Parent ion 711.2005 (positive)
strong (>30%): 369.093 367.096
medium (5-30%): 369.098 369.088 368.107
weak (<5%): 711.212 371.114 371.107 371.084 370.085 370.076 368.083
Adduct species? [2M+Na]+
Molecular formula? C16H22Cl2N2O2
Instrument: Bruker timsTOF Pro 2
Energy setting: 20 eV
CCS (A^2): 255.4
